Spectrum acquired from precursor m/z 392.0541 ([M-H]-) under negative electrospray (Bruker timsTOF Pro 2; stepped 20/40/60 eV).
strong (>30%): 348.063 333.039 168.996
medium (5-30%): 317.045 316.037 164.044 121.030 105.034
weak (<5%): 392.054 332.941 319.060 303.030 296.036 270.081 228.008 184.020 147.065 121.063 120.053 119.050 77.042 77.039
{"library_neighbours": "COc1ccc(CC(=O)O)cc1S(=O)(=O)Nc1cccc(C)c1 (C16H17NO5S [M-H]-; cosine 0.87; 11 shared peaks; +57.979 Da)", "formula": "C14H14F3N3O5S", "fragments": "348.063 C13H13F3N3O3S-; 316.037 C12H9F3N3O2S-; 168.996 C7H5O3S-; 164.044 C5H5F3N3-; 105.034 C7H5O-; 77.039 C6H5-", "groups": "carboxylic acid; methoxy; sulfonamide; benzene ring; pyrazole; trifluoromethyl", "smiles": "COc1ccc(CC(=O)O)cc1S(=O)(=O)Nc1cn(C)nc1C(F)(F)F"}
